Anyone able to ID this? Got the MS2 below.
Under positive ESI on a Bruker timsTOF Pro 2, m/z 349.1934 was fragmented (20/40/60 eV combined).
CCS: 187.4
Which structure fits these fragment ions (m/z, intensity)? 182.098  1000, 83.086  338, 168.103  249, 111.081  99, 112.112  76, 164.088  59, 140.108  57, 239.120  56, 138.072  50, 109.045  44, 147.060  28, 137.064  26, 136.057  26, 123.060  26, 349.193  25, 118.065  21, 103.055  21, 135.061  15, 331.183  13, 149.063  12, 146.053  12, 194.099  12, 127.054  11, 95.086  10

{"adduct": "[M+H]+", "formula": "C19H25FN2O3", "smiles": "O=C(NCC(=O)N1CCOC(c2cccc(F)c2)C1)C1CCCCC1"}
